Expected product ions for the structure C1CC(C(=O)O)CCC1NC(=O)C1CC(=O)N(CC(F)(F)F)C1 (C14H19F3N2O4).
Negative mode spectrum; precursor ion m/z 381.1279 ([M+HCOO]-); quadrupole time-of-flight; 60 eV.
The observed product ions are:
98.024 100 C4H4NO2-
152.107 11 C9H14NO-
180.102 44
